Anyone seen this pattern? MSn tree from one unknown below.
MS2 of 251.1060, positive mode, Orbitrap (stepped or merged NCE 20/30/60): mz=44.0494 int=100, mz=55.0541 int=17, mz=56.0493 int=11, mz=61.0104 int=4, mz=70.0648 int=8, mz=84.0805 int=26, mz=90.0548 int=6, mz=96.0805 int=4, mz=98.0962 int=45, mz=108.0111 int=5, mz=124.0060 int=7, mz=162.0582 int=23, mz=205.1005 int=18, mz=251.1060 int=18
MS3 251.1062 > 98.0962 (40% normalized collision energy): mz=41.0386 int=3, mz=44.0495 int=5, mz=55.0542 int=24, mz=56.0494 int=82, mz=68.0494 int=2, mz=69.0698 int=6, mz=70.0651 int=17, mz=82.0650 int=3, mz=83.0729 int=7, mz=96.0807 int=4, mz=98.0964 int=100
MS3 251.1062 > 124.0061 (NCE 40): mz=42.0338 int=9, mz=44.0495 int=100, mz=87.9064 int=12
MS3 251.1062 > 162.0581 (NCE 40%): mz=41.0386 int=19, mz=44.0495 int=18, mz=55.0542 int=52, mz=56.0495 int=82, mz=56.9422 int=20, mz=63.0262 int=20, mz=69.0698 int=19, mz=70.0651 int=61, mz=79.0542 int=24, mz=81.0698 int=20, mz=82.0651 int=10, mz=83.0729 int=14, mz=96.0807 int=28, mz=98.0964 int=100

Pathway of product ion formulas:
C9H19N2O4S+ -(C3H7NO4S)-> C6H12N+
C9H19N2O4S+ -(C7H13NO)-> C2H6NO3S+
C9H19N2O4S+ -(C3H7NO2)-> C6H12NO2S+
Precursor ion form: [M+H]+
Based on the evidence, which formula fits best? C9H18N2O4S
Resolved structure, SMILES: CC1CCCCN1S(=O)(=O)N(C)CC(=O)O
